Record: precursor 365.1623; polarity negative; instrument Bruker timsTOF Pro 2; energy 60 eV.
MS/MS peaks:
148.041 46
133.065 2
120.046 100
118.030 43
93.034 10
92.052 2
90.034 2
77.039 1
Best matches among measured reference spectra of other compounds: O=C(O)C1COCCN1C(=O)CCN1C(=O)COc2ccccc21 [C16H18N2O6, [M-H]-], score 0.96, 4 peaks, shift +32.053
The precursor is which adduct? [M-H]-
What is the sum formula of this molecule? C20H22N4O3
Main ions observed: 148.041 C8H6NO2-, 120.046 C7H6NO-, 118.030 C7H4NO-, 93.034 C6H5O-
Determine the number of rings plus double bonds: 12
Identity: 3-(3-oxo-3,4-dihydro-2H-1,4-benzoxazin-4-yl)-N-[6-(pyrrolidin-1-yl)pyridin-3-yl]propanamide
Which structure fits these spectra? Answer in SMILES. O=C(CCN1C(=O)COc2ccccc21)Nc1ccc(N2CCCC2)nc1
